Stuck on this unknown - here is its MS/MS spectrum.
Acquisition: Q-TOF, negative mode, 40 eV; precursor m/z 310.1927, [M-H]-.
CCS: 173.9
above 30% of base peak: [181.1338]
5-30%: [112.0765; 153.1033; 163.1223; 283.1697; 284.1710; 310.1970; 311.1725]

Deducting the [M-H]- adduct from the precursor gives 310.1927 + 1.0073 = 311.2000 Da.
The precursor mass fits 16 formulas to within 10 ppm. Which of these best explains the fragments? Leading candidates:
C19H25N3O +0.7 ppm, 92%
C9H23F2N9O +2.0 ppm, 92%
C16H26FN3O2 -3.0 ppm, 92%
C12H22FN9 +5.6 ppm, 92%
Product-ion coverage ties C19H25N3O with C12H22FN9; formula assigned as C19H25N3O (+0.7 ppm, RDBE 9).
Formulas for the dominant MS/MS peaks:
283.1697 C17H21N3O-, loss of C2H3
181.1338 C10H17N2O-, loss of C9H7N
163.1223 C10H15N2-, loss of C9H9NO
153.1033 C8H13N2O-, loss of C11H11N
112.0765 C6H10NO-, loss of C13H14N2
The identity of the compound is O=C(CCc1c[nH]c2ccccc12)NC1CCN(C2CC2)CC1, formula C19H25N3O.
